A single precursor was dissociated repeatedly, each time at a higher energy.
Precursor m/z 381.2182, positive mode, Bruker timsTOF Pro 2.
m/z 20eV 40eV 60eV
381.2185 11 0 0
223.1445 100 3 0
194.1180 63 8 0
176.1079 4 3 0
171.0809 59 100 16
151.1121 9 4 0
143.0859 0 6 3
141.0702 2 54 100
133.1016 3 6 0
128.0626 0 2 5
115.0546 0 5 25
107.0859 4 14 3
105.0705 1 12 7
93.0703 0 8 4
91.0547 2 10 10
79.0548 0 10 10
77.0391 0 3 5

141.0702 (C11H9+) becomes the base peak at high energy, while 223.1445 (C12H19N2O2+) holds that role at low energy.
- Which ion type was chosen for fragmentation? [M+H]+
- Propose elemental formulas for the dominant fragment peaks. 223.1445 C12H19N2O2+; 194.1180 C11H16NO2+; 171.0809 C12H11O+; 141.0702 C11H9+; 115.0546 C9H7+; 107.0859 C8H11+; 105.0705 C8H9+; 91.0547 C7H7+
- Which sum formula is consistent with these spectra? C23H28N2O3
- Identify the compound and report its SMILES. c1ccc2c(CNC(=O)N3CC4(CCOCC4)C3C3CC3)c(OC)ccc2c1
- Library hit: 1-cyclopropyl-N-[(2-methoxynaphthalen-1-yl)methyl]-7-oxa-2-azaspiro[3.5]nonane-2-carboxamide
